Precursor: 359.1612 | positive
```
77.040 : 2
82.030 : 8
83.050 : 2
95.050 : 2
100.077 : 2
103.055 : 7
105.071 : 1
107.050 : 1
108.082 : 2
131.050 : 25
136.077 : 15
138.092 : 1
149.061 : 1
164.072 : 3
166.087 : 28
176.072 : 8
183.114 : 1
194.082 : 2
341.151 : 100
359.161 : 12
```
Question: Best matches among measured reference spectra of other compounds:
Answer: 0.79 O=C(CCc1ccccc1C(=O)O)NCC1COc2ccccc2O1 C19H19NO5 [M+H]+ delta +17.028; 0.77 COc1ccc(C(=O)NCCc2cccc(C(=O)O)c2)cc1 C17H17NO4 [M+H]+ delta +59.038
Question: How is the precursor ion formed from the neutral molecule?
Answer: [M+H]+
Question: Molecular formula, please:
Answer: C19H22N2O5
Question: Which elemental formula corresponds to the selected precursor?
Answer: C19H23N2O5+
Question: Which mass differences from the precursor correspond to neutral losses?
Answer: H2O (water) to 341.151
Question: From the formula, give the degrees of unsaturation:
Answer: 10
Question: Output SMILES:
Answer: Cc1cc(C2(NC(=O)CCc3ccc(C(=O)O)cc3)CCOCC2)on1
Question: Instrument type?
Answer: Bruker timsTOF Pro 2
Question: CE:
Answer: stepped 20/40/60 eV
Question: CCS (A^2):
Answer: 177.3
